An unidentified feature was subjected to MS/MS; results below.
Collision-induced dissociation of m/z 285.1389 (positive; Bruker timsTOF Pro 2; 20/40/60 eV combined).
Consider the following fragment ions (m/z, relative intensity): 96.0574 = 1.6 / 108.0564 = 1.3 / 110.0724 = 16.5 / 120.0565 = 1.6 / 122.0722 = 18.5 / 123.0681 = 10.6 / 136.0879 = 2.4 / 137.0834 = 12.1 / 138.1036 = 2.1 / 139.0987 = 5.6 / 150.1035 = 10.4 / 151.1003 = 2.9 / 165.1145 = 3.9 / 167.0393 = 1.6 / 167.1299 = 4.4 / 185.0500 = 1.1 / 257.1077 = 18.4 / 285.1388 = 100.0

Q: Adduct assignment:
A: [M+H]+
Q: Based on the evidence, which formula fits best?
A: C12H20N4O2S
Q: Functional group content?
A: sulfonamide
Q: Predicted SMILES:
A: C=CCCS(=O)(=O)NCc1nnc(C2CCC2)n1C
